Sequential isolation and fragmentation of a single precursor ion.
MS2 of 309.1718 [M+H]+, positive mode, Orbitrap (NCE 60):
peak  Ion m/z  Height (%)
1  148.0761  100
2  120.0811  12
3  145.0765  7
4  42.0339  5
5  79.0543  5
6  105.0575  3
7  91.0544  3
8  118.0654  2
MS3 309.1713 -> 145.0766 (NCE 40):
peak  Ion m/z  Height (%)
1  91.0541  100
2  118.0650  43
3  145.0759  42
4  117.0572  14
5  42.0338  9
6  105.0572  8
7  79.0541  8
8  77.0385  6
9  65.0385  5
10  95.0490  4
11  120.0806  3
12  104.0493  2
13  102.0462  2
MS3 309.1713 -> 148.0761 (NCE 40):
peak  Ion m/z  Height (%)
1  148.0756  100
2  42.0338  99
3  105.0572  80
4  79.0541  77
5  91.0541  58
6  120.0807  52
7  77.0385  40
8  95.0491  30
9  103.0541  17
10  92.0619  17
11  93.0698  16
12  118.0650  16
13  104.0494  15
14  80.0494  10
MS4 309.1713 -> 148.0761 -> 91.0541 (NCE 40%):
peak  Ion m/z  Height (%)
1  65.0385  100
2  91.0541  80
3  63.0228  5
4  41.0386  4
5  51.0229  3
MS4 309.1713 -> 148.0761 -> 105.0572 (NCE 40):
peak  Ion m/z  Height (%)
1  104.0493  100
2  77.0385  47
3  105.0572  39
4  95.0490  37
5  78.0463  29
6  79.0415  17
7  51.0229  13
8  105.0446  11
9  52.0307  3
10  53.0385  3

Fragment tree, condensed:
C18H21N4O+ -(C9H12N2O)-> C9H9N2+
C18H21N4O+ -(C9H11N3)-> C9H10NO+ -(C2H3NO)-> C7H7+
C18H21N4O+ -(C9H11N3)-> C9H10NO+ -(C2H3O)-> C7H7N+
formula: C18H20N4O
smiles: CN(C)c1ccc(C(=O)NCc2nn(C)c3ccccc23)cc1
name: 4-(DIMETHYLAMINO)-N-[(1-METHYL-1H-INDAZOL-3-YL)METHYL]BENZAMIDE
